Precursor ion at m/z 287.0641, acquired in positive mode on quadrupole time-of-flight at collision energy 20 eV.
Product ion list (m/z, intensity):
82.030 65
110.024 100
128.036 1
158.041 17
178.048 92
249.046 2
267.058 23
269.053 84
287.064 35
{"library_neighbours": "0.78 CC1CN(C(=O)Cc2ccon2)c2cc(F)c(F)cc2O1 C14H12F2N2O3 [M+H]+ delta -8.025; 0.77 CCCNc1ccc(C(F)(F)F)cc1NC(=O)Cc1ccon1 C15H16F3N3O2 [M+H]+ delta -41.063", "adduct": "[M+H]+", "neutral_mass": "286.0565", "formula": "C12H9F3N2O3", "fragments": "269.053 C12H8F3N2O2+; 178.048 C7H7F3NO+; 110.024 C5H4NO2+", "neutral_losses": "H2O (water) to 269.053", "rdbe": "8", "groups": "amide; phenol; benzene ring; trifluoromethyl", "smiles": "N(C(=O)Cc1ccon1)c1ccc(O)c(C(F)(F)F)c1"}
